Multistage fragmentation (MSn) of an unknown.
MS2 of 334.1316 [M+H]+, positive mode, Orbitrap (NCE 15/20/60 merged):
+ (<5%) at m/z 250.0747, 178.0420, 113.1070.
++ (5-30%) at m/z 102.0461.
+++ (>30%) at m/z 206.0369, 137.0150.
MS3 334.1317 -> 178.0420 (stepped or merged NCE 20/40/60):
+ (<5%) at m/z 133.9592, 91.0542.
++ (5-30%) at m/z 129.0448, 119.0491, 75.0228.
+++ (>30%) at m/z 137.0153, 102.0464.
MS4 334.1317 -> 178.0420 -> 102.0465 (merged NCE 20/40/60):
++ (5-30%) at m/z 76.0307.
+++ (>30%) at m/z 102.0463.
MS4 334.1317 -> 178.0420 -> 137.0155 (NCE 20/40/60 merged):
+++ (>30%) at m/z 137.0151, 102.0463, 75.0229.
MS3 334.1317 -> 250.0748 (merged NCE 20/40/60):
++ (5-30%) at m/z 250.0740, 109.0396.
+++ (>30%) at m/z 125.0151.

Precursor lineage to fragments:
C17H21ClN3O2+ -(C7H12N2O2)-> C10H9ClN+ -(C2H3N)-> C8H6Cl+
C17H21ClN3O2+ -(C5H8O)-> C12H13ClN3O+
What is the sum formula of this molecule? C17H20ClN3O2. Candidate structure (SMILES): Cc1nc(CN2CC(=O)N(C)C(C)C2)oc1-c1ccc(Cl)cc1.
